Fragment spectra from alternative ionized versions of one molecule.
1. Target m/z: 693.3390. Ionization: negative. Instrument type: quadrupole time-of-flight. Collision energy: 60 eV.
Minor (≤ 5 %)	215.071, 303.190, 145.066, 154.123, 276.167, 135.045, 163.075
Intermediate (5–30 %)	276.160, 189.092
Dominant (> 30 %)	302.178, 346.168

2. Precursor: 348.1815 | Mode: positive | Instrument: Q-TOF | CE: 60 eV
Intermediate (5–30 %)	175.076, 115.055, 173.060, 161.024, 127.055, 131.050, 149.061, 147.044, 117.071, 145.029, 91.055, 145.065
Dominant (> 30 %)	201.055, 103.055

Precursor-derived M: 347.1731 from 693.3390 as [2M-H]-, 347.1742 from 348.1815 as [M+H]+.
Formula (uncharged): C19H25NO5. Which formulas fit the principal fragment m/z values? from the [M+H]+ precursor, 201.055 C12H9O3+; 175.076 C11H11O2+; 173.060 C11H9O2+; 115.055 C9H7+; 103.055 C8H7+. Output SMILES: N1(CC(C)(C)C)C(=O)CCC(C(=O)O)C1c1cccc2c1OCCO2. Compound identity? 2-(2,3-dihydro-1,4-benzodioxin-5-yl)-1-(2,2-dimethylpropyl)-6-oxopiperidine-3-carboxylic acid.
